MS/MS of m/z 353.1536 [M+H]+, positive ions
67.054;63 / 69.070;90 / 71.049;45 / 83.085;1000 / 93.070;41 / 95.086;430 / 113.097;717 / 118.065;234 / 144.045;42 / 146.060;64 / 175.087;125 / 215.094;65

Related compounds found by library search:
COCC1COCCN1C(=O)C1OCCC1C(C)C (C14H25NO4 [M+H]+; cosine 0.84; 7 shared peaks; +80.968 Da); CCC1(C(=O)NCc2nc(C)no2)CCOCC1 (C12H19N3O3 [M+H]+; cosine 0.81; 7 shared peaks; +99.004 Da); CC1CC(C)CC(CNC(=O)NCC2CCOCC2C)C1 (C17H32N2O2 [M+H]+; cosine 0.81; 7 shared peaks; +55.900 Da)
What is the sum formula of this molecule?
C17H24N2O4S
Annotated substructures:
amide; sulfonamide; benzene ring
Top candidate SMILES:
CNS(=O)(=O)c1ccc2c(c1)N(C(=O)C1OCCC1C(C)C)CC2
Instrument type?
Bruker timsTOF Pro 2
Energy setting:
40 eV
CCS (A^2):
185.2
